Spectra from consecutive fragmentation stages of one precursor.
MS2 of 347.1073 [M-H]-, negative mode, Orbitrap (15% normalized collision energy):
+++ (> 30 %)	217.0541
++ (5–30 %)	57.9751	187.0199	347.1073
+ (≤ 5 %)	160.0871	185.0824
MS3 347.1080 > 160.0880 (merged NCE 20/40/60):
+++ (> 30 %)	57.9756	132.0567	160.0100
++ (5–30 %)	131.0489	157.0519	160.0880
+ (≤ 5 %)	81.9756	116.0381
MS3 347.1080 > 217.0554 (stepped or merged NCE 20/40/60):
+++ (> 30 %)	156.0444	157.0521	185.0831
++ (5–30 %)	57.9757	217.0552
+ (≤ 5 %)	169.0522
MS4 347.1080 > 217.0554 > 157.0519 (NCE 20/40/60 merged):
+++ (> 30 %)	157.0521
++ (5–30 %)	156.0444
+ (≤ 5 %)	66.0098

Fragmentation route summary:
C18H15N6S- -(C8H6N2)-> C10H9N4S- -(C2H4S)-> C8H5N4-
Question: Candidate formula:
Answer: C18H16N6S
Question: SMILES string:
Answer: c1cccc2[nH]c(CSc3nnc4n(CC)c5ccccc5n34)nc12
